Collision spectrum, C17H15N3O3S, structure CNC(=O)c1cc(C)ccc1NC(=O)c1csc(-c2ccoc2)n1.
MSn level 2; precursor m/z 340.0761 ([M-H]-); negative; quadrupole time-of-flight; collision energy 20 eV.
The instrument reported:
340.076 [68] C17H14N3O3S-
322.066 [14] C17H12N3O2S-
306.088 [4]
229.044 [12] C12H9N2OS-
189.067 [100] C10H9N2O2-
150.002 [17] C7H4NOS-
CCS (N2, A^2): 181.3
